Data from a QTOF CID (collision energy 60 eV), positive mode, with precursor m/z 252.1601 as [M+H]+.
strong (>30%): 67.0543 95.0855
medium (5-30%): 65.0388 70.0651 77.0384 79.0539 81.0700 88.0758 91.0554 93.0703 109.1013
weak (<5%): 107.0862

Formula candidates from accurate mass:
C7H21N7OS (0.0 ppm), C14H21NO3 (+2.7 ppm), C9H22ClN5O (+6.1 ppm), C8H22N5O2P (+6.8 ppm), C12H18FN5 (-7.2 ppm); 8 CHNOPSFCl formulas within 10 ppm
Molecular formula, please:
C14H21NO3
Which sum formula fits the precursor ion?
C14H22NO3+
Major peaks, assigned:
95.0855 C7H11+; 81.0700 C6H9+; 67.0543 C5H7+
Putative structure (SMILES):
CC1(NC(=O)CC2CC3CCC2C3)CCOC1=O
